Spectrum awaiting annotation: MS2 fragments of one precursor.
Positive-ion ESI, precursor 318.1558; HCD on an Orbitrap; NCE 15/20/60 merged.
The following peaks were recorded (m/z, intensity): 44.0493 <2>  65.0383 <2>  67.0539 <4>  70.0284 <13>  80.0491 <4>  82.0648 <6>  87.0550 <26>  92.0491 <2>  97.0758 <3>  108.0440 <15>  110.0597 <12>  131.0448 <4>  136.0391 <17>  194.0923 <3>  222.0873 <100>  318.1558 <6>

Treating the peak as [M+H]+ leaves a neutral of 318.1558 - 1.0073 = 317.1485 Da.
17 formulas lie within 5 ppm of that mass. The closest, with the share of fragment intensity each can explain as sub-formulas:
C15H19N5O3 -0.8 ppm, 100%
C10H20ClN9O +1.9 ppm, 98%
C9H20N9O2P +2.4 ppm, 98%
The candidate C15H19N5O3 wins on explained fragment intensity; error -0.8 ppm, RDBE 9.
MS2 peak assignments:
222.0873 C10H12N3O3+, loss of C5H8N2
136.0391 C7H6NO2+, loss of C8H14N4O
110.0597 C6H8NO+, loss of C9H12N4O2
108.0440 C6H6NO+, loss of C9H14N4O2
87.0550 C3H7N2O+, loss of C12H13N3O2
82.0648 C5H8N+, loss of C10H12N4O3
70.0284 C3H4NO+, loss of C12H16N4O2
The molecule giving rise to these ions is n1c(C)cc(C)n1C(CNC(=O)N1CCNC1=O)c1ccco1 (C15H19N5O3).
